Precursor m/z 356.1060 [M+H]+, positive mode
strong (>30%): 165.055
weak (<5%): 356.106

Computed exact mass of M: 355.0991. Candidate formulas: C18H17N3O3S (-1.0 ppm), C11H22F4NO3PS (-1.9 ppm), C20H18ClNO3 (+3.4 ppm); 46 CHNOPSFCl formulas within 5 ppm. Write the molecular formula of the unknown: C18H17N3O3S. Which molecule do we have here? 2,6-dimethoxy-N-[5-(2-methylphenyl)-1,3,4-thiadiazol-2-yl]benzamide. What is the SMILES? COc1cccc(OC)c1C(=O)Nc1nnc(-c2ccccc2C)s1. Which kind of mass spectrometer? Orbitrap ID-X. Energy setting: NCE 30%.
